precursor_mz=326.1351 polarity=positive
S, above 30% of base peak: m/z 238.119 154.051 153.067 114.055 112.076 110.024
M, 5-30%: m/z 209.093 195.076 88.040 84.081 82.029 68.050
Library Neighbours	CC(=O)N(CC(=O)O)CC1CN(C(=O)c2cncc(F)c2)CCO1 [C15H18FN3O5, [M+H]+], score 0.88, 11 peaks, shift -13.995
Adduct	[M+H]+
Formula	C14H19N3O6
Fragments	154.051 C7H8NO3+; 153.067 C7H9N2O2+; 114.055 C5H8NO2+; 112.076 C6H10NO+; 110.024 C5H4NO2+
Smiles	CC(=O)N(CC(=O)O)CC1CN(C(=O)c2cc(C)no2)CCO1
Instrument	Bruker timsTOF Pro 2
Collision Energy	40 eV
Ccs	171.1
